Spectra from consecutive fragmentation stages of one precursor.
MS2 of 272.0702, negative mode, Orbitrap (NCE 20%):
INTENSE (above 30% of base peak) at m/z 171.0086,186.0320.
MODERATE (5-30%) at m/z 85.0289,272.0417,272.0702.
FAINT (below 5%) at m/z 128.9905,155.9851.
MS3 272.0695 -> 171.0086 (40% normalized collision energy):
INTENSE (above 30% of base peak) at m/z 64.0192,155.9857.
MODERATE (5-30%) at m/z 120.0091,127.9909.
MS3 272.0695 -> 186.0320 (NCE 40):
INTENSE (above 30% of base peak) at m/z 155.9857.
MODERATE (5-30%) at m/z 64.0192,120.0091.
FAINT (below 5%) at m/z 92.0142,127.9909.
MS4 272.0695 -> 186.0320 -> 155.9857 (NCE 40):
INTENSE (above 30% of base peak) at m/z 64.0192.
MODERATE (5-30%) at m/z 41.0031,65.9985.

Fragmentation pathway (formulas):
C12H15ClNO4- -(C4H6O2)-> C8H9ClNO2- -(C2H6)-> C6H3ClNO2-
Fragmented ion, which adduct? [M-H]-. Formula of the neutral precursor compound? C12H16ClNO4. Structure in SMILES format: COc1cc(NC(=O)CCCO)c(OC)cc1Cl.
